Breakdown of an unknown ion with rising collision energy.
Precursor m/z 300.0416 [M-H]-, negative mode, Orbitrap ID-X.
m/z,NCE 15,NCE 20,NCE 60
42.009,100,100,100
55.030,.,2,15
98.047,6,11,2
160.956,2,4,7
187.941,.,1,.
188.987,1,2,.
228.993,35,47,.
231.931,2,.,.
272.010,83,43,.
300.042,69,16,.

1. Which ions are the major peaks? 272.010 C9H8Cl2N5O-; 98.047 C2H4N5-
2. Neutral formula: C11H13Cl2N5O
3. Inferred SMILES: c1c(Cl)cc(CNc2nnnn2C)c(OCC)c1Cl
